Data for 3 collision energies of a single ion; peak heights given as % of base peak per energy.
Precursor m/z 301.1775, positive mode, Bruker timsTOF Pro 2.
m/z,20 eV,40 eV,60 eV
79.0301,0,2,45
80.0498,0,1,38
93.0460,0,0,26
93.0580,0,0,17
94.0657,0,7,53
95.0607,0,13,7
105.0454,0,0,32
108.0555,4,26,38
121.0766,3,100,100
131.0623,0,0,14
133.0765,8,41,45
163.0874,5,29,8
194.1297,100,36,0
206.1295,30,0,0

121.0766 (C7H9N2+) becomes the base peak at high energy, while 194.1297 (C10H16N3O+) holds that role at low energy.
Question: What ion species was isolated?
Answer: [M+H]+
Question: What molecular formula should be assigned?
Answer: C15H20N6O
Question: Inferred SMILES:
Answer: CN1C(=O)CCC(CNc2cnccn2)C1c1cnn(C)c1
